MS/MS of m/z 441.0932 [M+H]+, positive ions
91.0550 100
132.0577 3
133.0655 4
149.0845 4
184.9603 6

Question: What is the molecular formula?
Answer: C21H21BrN4O2
Question: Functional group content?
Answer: urea; benzene ring; pyrazole; aryl bromide
Question: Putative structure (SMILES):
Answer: Cc1cc(NC(=O)N2CCOc3c(Br)cccc3C2)nn1Cc1ccccc1
Question: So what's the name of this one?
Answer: N-(1-benzyl-5-methyl-1H-pyrazol-3-yl)-9-bromo-2,3,4,5-tetrahydro-1,4-benzoxazepine-4-carboxamide
Question: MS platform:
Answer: Bruker timsTOF Pro 2
Question: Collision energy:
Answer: 60 eV
Question: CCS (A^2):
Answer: 197.3
